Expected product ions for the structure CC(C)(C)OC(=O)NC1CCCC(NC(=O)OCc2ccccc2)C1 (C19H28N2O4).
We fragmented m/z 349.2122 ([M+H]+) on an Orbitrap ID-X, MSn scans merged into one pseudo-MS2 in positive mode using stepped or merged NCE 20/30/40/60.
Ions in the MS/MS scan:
# M/Z I label
91.054 999 C7H7+
65.038 443 C5H5+
232.133 337 C14H18NO2+
249.160 175 C14H21N2O2+
81.070 174 C6H9+
142.086 129 C7H12NO2+
79.054 53 C6H7+
51.023 51 C4H3+
63.023 50
41.039 31 C3H5+
62.024 27 CH4NO2+
